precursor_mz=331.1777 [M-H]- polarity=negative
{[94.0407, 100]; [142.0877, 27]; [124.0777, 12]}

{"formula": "C17H24N4O3", "fragments": "142.0877 C7H12NO2-; 124.0777 C7H10NO-; 94.0407 C4H4N3-", "smiles": "O=C(O)C1CCCC(NC(=O)C2CCN(c3cnccn3)CC2)C1", "instrument": "Bruker timsTOF Pro 2", "collision_energy": "60 eV", "ccs": "187.0"}
